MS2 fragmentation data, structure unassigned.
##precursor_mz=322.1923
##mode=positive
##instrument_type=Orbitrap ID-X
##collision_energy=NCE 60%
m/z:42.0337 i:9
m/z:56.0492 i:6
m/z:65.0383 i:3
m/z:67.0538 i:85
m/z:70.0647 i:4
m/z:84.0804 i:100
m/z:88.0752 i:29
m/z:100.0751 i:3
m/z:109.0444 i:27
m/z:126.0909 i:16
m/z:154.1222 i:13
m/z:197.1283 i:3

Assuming [M+H]+, what neutral mass results? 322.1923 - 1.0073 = 321.1850 Da.
Taking C17H24FN3O2 from the 10 candidates at 5 ppm (-0.7 ppm error, RDBE 7).
Here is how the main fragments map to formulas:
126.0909 C7H12NO+, loss of C10H13FN2O
109.0444 C7H6F+, loss of C10H19N3O2; fluorobenzyl
88.0752 C4H10NO+, loss of C13H15FN2O
84.0804 C5H10N+, loss of C12H15FN2O2
67.0538 C5H7+, loss of C12H18FN3O2
Substructures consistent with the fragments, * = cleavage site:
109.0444 *Cc1ccc(F)cc1
88.0752 *N1CCOCC1
84.0804 *NCC1(*)CCC1
67.0538 *CC1(*)CCC1
Confirmed: O=C(NCc1ccc(F)cc1)NCC1(N2CCOCC2)CCC1 (C17H24FN3O2).
